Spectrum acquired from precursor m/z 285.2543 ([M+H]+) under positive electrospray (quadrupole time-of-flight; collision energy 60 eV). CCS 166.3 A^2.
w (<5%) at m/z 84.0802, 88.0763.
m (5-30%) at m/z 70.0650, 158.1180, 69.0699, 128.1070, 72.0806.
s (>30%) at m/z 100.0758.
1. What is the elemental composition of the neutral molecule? C16H32N2O2
2. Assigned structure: CC1CCC(NCC(C)(O)CN2CCOCC2)C(C)C1
